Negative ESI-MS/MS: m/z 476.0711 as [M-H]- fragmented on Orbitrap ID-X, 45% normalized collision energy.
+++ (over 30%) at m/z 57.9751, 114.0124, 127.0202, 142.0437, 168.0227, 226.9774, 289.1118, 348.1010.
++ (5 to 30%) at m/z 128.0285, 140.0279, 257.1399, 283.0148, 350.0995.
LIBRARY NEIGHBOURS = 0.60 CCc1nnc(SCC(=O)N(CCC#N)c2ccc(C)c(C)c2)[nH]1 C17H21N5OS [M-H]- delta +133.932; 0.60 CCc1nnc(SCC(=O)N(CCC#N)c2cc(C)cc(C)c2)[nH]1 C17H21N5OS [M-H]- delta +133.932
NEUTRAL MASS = 477.0793
CANDIDATE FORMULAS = C21H20ClF4NO3S (-1.0 ppm), C12H22ClF5N5O3PS (-1.2 ppm), C21H21Cl2N5O2S (-1.9 ppm), C18H15F4N3O8 (-2.4 ppm), C15H19N5O11S (-3.8 ppm); 213 CHNOPSFCl formulas within 5 ppm
FORMULA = C21H21Cl2N5O2S
PRECURSOR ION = C21H20Cl2N5O2S-
FRAGMENTS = 283.0148 C11H9Cl2N4O-; 168.0227 C8H7ClNO-; 140.0279 C7H7ClN-; 128.0285 C4H6N3S-; 57.9751 CNS-
RDBE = 13
GROUPS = amide; thioether; benzene ring; aryl chloride
SMILES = CC(NC(=O)CSc1nnc(CC(=O)Nc2ccc(Cl)c(Cl)c2)n1C)c1ccccc1
